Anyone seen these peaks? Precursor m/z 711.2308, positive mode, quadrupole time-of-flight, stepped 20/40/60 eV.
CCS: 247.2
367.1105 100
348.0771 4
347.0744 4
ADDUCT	[2M+Na]+
FORMULA	C15H21FN2O4S
PRECURSOR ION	C30H42F2N4NaO8S2+
GROUPS	sulfone, methoxy, urea, benzene ring, aryl fluoride
SMILES	COc1ccc(CN(C)C(=O)NCC2CCS(=O)(=O)C2)cc1F
NAME	3-[(1,1-dioxo-1lambda6-thiolan-3-yl)methyl]-1-[(3-fluoro-4-methoxyphenyl)methyl]-1-methylurea
